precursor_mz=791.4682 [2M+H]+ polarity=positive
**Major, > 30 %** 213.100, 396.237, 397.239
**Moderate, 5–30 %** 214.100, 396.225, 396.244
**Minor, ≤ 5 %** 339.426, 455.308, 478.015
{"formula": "C22H29N5O2", "instrument": "Bruker timsTOF Pro 2", "collision_energy": "40 eV", "ccs": "287.3"}
